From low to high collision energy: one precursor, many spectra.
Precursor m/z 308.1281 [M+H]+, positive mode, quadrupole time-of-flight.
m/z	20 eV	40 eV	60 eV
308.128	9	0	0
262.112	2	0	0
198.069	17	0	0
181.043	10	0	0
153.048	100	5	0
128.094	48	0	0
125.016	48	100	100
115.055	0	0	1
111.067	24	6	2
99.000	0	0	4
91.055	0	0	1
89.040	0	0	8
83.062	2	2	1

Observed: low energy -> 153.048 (C9H10Cl+) base peak; high energy -> 125.016 (C7H6Cl+) base peak.
Question: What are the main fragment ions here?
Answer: 198.069 C10H13ClNO+; 153.048 C9H10Cl+; 128.094 C4H10N5+; 125.016 C7H6Cl+; 111.067 C4H7N4+
Question: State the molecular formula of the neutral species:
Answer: C14H18ClN5O
Question: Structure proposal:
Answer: CC(Cc1ccccc1Cl)C(=O)NC(C)(C)c1nn[nH]n1
